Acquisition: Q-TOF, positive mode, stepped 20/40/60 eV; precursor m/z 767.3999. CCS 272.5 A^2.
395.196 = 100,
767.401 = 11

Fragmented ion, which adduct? [2M+Na]+
Neutral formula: C21H28N2O4
Formula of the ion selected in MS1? C42H56N4NaO8+
